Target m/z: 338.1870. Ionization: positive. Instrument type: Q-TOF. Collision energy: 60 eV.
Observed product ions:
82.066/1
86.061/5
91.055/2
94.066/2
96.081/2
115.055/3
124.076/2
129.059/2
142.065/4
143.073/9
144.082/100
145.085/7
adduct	[M+H]+
formula	C20H23N3O2
smiles	Cc1cccc2c(CC(=O)N3CCOCC3c3cccn3C)c[nH]c12
